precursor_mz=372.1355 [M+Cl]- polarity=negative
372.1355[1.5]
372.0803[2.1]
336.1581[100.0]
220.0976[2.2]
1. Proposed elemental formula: C17H19N7O
2. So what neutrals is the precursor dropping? ClH (hydrogen chloride) to 336.1581
3. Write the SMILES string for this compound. CCn1nnnc1-c1cccc(NC(=O)c2cnc3n2CCCC3)c1
4. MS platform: Orbitrap ID-X
5. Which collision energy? NCE 15
